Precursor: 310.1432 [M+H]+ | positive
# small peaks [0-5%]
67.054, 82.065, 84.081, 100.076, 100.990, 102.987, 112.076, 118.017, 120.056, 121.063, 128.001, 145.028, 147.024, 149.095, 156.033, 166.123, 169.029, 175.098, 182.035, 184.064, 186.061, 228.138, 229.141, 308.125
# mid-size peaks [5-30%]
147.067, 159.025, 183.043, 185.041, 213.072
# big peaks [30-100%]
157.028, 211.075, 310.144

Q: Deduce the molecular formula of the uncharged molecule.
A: C14H20ClN5O
Q: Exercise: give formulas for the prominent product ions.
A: 211.075 C9H12ClN4+, 184.064 C8H11ClN3+, 183.043 C7H8ClN4+, 169.029 C6H6ClN4+, 157.028 C5H6ClN4+, 147.067 C7H7N4+, 145.028 C4H6ClN4+, 100.076 C5H10NO+
Q: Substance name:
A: 1'-(6-amino-5-chloropyrimidin-4-yl)-[1,3'-bipiperidin]-2-one
Q: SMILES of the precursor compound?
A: Nc1ncnc(N2CCCC(N3CCCCC3=O)C2)c1Cl
Q: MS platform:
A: Bruker timsTOF Pro 2
Q: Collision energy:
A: stepped 20/40/60 eV
Q: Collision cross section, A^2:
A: 165.6
